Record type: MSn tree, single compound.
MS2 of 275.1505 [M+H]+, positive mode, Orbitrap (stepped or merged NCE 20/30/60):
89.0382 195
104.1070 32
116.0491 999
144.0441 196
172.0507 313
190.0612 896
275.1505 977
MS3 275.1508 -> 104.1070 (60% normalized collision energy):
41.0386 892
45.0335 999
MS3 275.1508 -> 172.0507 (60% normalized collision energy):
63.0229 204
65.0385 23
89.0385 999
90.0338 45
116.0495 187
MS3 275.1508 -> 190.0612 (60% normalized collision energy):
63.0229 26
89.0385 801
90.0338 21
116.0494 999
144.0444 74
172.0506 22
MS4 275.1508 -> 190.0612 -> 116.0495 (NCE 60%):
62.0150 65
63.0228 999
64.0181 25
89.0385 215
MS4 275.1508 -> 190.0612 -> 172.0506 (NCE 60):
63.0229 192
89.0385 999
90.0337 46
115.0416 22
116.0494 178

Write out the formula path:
C14H19N4O2+ -(C9H5N3O)-> C5H14NO+
C14H19N4O2+ -(C5H13NO)-> C9H6N3O+
Formula: C14H18N4O2
Smiles: CC(C)C(CO)NC(=O)c1cc(-c2ccncc2)n[nH]1
